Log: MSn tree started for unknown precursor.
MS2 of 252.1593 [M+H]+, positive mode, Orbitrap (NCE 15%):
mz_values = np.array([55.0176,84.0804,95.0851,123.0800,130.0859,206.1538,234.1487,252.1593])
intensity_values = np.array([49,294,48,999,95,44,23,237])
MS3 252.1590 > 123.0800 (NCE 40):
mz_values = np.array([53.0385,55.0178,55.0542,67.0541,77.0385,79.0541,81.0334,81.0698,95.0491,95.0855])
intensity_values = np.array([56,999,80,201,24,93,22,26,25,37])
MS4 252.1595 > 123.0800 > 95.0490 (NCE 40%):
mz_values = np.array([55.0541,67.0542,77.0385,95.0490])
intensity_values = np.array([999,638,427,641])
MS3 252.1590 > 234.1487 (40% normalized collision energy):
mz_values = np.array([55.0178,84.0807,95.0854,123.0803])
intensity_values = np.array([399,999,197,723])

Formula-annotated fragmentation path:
C14H22NO3+ -(C6H11NO2)-> C8H11O+ -(C2H4)-> C6H7O+
C14H22NO3+ -(H2O)-> C14H20NO2+
Formula: C14H21NO3
Smiles: O=C(NC1(C(=O)O)CCCC1)C1CC12CCCC2
